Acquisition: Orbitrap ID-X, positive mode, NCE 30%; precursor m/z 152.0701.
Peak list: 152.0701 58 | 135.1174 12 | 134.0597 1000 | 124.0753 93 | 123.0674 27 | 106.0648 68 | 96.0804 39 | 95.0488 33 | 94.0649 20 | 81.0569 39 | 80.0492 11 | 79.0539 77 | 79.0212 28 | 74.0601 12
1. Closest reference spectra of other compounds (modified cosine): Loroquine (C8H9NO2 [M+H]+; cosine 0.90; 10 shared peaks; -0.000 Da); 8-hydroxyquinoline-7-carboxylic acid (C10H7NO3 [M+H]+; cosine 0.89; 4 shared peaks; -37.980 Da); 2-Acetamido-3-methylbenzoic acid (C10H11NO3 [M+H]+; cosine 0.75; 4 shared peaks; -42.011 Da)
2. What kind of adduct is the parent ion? [M+H-H2O]+
3. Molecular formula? C8H11NO3
4. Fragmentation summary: 134.0597 C8H8NO+, 124.0753 C7H10NO+, 106.0648 C7H8N+, 96.0804 C6H10N+, 81.0569 C5H7N+
5. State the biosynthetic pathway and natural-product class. Alkaloids > Nicotinic acid alkaloids
6. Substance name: pyridoxine
7. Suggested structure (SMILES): C(O)c1cnc(C)c(O)c1CO
8. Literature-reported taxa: Homo sapiens, Escherichia coli
